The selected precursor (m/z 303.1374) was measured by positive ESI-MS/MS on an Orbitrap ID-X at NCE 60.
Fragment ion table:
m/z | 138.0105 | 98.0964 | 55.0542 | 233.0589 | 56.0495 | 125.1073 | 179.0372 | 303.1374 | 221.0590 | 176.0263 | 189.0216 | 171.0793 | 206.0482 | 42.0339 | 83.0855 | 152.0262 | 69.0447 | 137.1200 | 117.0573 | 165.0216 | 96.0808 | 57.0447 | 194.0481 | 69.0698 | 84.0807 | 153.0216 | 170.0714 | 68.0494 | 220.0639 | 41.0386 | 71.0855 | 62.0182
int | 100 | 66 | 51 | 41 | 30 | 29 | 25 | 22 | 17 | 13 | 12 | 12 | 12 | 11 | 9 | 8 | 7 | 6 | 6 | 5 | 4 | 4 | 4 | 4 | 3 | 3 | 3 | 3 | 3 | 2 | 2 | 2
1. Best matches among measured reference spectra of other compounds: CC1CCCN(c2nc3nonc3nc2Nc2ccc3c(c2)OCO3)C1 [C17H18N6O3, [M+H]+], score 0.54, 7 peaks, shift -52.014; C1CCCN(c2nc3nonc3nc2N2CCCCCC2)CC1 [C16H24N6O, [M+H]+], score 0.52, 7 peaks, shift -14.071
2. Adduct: [M+H]+
3. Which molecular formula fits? C16H19ClN4
4. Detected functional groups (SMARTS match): benzene ring, piperidine, aryl chloride
5. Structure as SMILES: Cc1nnc(-c2cccc(Cl)c2)nc1N1CCC(C)CC1
